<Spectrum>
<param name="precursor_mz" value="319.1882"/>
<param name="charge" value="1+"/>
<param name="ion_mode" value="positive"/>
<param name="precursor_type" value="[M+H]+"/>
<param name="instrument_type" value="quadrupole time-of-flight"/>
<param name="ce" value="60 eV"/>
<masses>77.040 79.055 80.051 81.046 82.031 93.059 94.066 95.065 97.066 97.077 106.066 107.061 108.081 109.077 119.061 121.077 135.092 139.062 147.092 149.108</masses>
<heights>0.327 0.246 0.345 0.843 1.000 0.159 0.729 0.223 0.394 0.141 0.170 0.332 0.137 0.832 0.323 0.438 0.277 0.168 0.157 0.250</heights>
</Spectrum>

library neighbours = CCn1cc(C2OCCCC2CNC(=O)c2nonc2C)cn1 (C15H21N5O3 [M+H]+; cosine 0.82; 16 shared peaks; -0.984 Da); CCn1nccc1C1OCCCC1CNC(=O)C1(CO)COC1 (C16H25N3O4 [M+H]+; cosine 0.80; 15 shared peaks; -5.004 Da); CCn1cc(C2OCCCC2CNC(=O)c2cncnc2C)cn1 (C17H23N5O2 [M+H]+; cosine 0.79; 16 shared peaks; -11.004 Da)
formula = C15H22N6O2
smiles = CCn1cc(C2OCCCC2CNC(=O)c2cnnn2C)cn1
